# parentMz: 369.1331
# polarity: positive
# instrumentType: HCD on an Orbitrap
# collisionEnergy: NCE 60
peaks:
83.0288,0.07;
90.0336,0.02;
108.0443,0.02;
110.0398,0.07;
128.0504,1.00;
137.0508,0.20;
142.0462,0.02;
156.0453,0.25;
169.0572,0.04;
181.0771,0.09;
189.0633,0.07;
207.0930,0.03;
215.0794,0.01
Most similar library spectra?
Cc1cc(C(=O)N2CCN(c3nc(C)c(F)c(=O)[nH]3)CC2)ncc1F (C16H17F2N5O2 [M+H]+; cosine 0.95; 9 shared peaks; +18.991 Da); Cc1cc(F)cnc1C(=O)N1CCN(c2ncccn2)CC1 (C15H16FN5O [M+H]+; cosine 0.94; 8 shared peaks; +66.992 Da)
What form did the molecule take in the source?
[M+H]+
Neutral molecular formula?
C17H16F4N4O
State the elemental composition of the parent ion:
C17H17F4N4O+
What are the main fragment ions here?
189.0633 C8H8F3N2+; 181.0771 C9H10FN2O+; 169.0572 C8H7F2N2+; 137.0508 C7H6FN2+; 110.0398 C6H5FN+
Moieties:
amide; pyridine; piperazine; trifluoromethyl; aryl fluoride
Deduced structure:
Cc1cnc(C(=O)N2CCN(c3ccc(C(F)(F)F)cn3)CC2)c(F)c1
